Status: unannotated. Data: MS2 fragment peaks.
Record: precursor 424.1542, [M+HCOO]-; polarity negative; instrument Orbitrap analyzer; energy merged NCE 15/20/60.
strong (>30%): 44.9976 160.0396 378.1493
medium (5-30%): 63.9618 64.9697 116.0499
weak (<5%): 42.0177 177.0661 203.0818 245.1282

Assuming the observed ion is [M+HCOO]-, M is 424.1542 - 44.9982 = 379.1560 Da.
46 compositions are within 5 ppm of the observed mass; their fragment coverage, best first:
C18H25N3O4S -1.5 ppm, 99%
C16H19F2N7O2 -2.2 ppm, 86%
C17H23FN5O2P -3.5 ppm, 86%
C18H23ClFN5O -4.0 ppm, 86%
C26H21NO2 -3.2 ppm, 82%
Peak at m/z 63.9618: consistent with O2S- from C18H25N3O4S, impossible for C16H19F2N7O2.
Consensus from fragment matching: C18H25N3O4S (-1.5 ppm error, RDBE 8).
Key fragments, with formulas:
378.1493 C18H24N3O4S-, loss of formic acid from the adduct (CH2O2)
177.0661 C9H9N2O2-, loss of C10H17NO4S
116.0499 C8H6N-, loss of C11H20N2O6S
64.9697 HO2S-, loss of C19H25N3O4
63.9618 O2S-, loss of C19H26N3O4
Product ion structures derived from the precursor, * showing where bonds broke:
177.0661 *N(*)C(=O)CNC(=O)c1ccccc1
Spectrum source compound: O=C(NCC(=O)N1CCN(C2CCS(=O)(=O)CC2)CC1)c1ccccc1, C18H25N3O4S.
